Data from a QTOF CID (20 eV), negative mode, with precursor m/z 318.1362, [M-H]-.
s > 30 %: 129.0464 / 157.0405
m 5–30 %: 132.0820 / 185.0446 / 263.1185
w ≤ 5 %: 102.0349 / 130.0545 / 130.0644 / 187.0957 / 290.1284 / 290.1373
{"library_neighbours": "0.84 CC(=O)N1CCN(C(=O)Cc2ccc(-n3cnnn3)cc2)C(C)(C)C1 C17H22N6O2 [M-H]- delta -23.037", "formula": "C18H17N5O", "precursor_ion": "C18H16N5O-", "smiles": "Cc1cccc2c1N(C(=O)Cc1ccc(-n3cnnn3)cc1)CC2"}
